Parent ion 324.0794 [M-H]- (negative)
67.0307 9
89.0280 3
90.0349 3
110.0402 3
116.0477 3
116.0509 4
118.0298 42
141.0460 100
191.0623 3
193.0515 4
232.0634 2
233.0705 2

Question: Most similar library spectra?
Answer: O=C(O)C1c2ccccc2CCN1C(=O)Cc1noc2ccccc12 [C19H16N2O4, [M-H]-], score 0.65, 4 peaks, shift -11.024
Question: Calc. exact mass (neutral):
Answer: 325.0863
Question: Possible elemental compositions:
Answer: C18H16NO3P (-0.3 ppm), C17H12FN3O3 (+1.3 ppm), C7H19ClF2N5O3P (-4.7 ppm), C13H21Cl2NO4 (+5.9 ppm), C10H15N9S2 (-7.7 ppm); 66 CHNOPSFCl formulas within 10 ppm
Question: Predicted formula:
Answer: C17H12FN3O3
Question: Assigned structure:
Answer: O=C(O)c1ccc(F)c(NC(=O)c2cccc(-n3cccn3)c2)c1
Question: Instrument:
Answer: Bruker timsTOF Pro 2
Question: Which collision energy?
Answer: 60 eV
Question: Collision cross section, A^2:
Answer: 171.3
